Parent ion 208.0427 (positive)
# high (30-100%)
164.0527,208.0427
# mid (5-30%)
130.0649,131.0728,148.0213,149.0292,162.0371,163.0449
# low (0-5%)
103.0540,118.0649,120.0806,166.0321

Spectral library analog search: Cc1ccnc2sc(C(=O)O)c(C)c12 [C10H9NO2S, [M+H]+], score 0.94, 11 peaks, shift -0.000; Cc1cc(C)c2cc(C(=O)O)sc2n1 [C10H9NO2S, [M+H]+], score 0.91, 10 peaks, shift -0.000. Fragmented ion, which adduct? [M+H]+. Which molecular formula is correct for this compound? C10H9NO2S. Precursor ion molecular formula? C10H10NO2S+. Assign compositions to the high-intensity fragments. 164.0527 C9H10NS+, 163.0449 C9H9NS+, 149.0292 C8H7NS+. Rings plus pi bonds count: 7. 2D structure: Cc1ccc2c(C)c(C(=O)O)sc2n1. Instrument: Orbitrap ID-X. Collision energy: merged NCE 20/45/60.
